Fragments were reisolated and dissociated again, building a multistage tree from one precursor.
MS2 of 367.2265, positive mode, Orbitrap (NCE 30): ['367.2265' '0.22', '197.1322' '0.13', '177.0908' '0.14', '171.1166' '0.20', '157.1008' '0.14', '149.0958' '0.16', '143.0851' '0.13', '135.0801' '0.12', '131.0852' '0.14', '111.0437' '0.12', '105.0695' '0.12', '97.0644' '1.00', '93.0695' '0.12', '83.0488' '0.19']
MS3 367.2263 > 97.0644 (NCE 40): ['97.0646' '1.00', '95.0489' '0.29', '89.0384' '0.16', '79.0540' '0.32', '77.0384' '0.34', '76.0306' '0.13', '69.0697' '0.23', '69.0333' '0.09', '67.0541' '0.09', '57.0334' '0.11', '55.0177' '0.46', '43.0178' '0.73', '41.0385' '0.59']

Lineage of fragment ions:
C24H31O3+ -(C18H22O2)-> C6H9O+
Adduct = [M+H]+
Formula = C24H30O3
Class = Lipids and lipid-like molecules > Steroids and steroid derivatives > Steroid lactones
Np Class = Terpenoids; Steroids; Androstane steroids
Smiles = CC12CCC(=O)C=C1C1CC1C1C2CCC2(C)C1C1CC1C21CCC(=O)O1
Name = Drospirenone
Reported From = Macaca fascicularis
